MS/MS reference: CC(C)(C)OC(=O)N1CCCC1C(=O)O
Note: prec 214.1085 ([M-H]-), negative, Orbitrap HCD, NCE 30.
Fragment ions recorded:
tall: m/z 112.0401 [C5H6NO2-] 114.0558 [C5H8NO2-] 140.0351 [C6H6NO3-] 214.1087 [C10H16NO4-]
medium: m/z 66.0345 [C4H4N-] 73.0654 [C4H9O-] 112.0037 [C4H2NO3-]
short: m/z 40.0189 [C2H2N-] 57.0341 [C3H5O-] 60.9926 96.0451 [C5H6NO-]
